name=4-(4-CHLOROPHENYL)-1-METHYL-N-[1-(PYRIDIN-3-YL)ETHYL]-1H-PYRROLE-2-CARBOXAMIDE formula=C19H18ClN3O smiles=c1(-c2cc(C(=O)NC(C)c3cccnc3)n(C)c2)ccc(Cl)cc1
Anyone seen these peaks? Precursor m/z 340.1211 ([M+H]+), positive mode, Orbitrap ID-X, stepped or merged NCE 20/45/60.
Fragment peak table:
96.0443  4, 106.0649  38 C7H8N+, 149.0708  9 C8H9N2O+, 157.0885  11 C11H11N+, 190.0418  19 C11H9ClN+, 192.0572  24 C11H11ClN+,
218.0368  64 C12H9ClNO+, 340.1203  100 C19H19ClN3O+
